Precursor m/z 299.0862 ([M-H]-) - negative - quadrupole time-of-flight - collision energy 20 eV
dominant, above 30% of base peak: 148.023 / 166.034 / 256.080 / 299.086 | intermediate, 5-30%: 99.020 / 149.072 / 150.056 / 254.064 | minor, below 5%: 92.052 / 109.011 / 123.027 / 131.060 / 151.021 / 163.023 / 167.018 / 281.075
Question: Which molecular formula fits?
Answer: C16H16N2O2S
Question: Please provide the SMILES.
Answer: c1cc(C(=O)NCC(N)=O)c(Sc2ccccc2)cc1C
